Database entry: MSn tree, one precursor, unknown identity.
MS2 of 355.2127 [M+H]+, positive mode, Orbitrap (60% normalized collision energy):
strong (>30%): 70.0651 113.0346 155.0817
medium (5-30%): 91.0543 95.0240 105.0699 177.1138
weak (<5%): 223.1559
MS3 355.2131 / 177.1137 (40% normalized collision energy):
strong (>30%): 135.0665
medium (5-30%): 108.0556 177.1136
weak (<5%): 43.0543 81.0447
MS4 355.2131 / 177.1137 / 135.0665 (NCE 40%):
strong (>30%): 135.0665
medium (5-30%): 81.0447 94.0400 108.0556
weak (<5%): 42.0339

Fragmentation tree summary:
C20H27N4O2+, minus C11H14O2 gives C9H13N4+, minus C3H6 gives C6H7N4+
Molecular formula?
C20H26N4O2
Give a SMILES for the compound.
CC(C)n1cnc(C(=O)NC2CCN(C(=O)CCc3ccccc3)C2)c1
